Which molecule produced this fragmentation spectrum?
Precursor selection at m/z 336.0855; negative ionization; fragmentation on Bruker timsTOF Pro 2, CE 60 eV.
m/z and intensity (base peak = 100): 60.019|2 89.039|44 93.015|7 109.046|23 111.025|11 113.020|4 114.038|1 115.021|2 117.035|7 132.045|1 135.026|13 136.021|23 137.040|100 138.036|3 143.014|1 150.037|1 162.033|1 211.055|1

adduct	[M-H]-
formula	C17H14F3NO3
smiles	Cc1c(F)cccc1C(=O)NC(CC(=O)O)c1ccc(F)cc1F
